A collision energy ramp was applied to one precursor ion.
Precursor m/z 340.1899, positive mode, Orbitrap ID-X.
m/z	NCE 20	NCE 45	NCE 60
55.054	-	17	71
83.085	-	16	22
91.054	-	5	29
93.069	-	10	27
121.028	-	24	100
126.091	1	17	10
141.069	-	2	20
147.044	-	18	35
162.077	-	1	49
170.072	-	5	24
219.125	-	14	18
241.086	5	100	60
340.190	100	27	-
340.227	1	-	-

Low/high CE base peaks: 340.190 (C21H26NO3+) / 121.028 (C7H5O2+).
Question: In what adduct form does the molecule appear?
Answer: [M+H]+
Question: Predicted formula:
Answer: C21H25NO3
Question: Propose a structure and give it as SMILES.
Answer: CC1CCN(C(=O)c2cccc(OCCOc3ccccc3)c2)CC1
